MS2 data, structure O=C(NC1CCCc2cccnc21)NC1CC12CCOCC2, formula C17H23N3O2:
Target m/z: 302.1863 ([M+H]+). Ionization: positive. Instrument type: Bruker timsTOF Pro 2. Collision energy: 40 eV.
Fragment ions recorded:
strong (>30%): 132.082 [C9H10N+]
medium (5-30%): 117.058 [C8H7N+] 149.108 [C9H13N2+]
weak (<5%): 130.066 [C9H8N+] 175.088 [C10H11N2O+]
Ion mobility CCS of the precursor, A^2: 169.5
